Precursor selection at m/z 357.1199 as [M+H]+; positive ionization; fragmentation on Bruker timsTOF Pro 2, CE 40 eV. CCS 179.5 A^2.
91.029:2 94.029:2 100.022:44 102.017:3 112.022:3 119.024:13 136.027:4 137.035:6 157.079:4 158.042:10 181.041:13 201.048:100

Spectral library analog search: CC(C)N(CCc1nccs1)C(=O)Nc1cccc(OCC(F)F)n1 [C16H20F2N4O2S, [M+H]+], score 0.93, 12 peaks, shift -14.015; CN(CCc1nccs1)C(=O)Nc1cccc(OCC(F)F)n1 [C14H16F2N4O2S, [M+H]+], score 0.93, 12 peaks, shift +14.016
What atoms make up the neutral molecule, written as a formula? C15H18F2N4O2S
Write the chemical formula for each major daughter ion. 181.041 C8H6FN2O2+; 158.042 C7H6F2NO+; 137.035 C6H5N2O2+; 119.024 C6H3N2O+; 100.022 C4H6NS+
Does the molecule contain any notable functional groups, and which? urea, pyridine, thiazole
Can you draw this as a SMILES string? C(Cc1nccs1)N(CC)C(=O)Nc1cccc(OCC(F)F)n1
